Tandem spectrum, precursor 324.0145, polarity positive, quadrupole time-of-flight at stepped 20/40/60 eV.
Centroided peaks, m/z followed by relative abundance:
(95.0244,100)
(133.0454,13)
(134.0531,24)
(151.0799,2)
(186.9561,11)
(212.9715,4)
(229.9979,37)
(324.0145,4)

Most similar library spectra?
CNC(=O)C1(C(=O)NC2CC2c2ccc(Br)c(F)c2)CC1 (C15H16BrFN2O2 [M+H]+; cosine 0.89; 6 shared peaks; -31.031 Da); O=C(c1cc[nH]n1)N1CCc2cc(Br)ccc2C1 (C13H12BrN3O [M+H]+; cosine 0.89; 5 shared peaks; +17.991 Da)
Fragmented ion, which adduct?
[M+H]+
Give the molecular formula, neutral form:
C13H11BrFN3O
Assigned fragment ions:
229.9979 C9H10BrFN+; 212.9715 C9H7BrF+; 186.9561 C7H5BrF+; 134.0531 C9H7F+; 133.0454 C9H6F+; 95.0244 C4H3N2O+
Detected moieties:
amide, benzene ring, pyrazole, aryl fluoride, aryl bromide
Suggested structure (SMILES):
O=C(NC1CC1c1ccc(Br)c(F)c1)c1cn[nH]c1
